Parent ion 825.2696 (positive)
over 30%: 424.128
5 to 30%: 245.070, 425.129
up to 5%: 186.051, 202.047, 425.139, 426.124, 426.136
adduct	[2M+Na]+
neutral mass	401.1387
formula	C20H20FN3O5
fragments	424.128 C20H20FN3NaO5+
smiles	CCC(Oc1ccc(F)cc1)C(=O)Nc1nonc1-c1ccc(OC)c(OC)c1
instrument	Bruker timsTOF Pro 2
collision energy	40 eV
ccs	284.8
